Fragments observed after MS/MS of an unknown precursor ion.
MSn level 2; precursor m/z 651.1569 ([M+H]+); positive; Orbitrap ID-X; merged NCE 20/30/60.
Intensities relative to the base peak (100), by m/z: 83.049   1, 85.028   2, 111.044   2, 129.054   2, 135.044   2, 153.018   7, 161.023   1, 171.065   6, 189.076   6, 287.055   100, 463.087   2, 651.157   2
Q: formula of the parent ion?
C29H31O17+
MS2 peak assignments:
287.055 C15H11O6+; 189.076 C8H13O5+; 171.065 C8H11O4+; 153.018 C7H5O4+
Q: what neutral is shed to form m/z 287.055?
C14H20O11
Composition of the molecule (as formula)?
C29H30O17
Into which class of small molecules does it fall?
Phenylpropanoids and polyketides > Flavonoids > Flavonoid glycosides
Any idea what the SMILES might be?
CC(=O)OC1C(O)C(C)OC(OC2C(Oc3cc(O)c4c(=O)cc(-c5ccc(O)c(O)c5)oc4c3)OC(C(=O)O)C(O)C2O)C1O
